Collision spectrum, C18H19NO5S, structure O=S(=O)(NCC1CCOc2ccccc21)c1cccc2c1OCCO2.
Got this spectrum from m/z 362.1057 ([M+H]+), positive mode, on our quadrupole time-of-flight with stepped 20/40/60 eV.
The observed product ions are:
strong (>30%): 91.0549 [C7H7+] 147.0716 148.0865 [C10H12O+]
medium (5-30%): 126.0369 [C6H8NS+] 130.0234 147.0791 [C10H11O+] 149.0590 179.0269 251.0440 362.1039 [C18H20NO5S+]
Ion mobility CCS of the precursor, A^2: 187.3
